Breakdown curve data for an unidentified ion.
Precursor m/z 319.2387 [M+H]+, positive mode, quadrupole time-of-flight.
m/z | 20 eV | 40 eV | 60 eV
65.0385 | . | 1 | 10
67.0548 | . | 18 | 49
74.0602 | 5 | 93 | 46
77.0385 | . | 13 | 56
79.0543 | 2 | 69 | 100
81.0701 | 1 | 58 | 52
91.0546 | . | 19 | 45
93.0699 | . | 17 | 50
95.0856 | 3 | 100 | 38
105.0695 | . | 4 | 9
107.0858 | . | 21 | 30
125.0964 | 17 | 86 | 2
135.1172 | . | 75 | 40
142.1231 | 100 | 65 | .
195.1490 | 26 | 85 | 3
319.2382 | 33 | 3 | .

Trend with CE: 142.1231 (C8H16NO+) dominant early, 79.0543 (C6H7+) dominant late.
- Label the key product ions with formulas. 195.1490 C11H19N2O+, 142.1231 C8H16NO+, 135.1172 C10H15+, 125.0964 C8H13O+, 107.0858 C8H11+, 95.0856 C7H11+, 93.0699 C7H9+, 91.0546 C7H7+
- Candidate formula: C19H30N2O2
- Translate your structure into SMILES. O=C(NC1CCOC2(CCC2)C1)NC1CC2CC1C1CCCC21
